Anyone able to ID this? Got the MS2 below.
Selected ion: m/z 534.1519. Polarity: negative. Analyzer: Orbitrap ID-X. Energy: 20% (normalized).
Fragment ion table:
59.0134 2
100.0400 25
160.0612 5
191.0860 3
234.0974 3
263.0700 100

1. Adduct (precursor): [M+Cl]-
2. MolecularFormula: C26H29NO9
3. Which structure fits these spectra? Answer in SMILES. COCC1OC(OC2OC(=O)C(C(O)c3ccccc3)=C2c2ccccc2)C(NC(C)=O)C(O)C1O
